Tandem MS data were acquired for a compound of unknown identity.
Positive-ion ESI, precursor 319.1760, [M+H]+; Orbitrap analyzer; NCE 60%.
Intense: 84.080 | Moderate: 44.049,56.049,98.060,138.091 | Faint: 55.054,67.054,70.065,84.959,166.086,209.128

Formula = C16H22N4O3
Smiles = Cc1ccc(OC2CCCN(C(=O)C3CC(=O)N(C)C3)C2)nn1
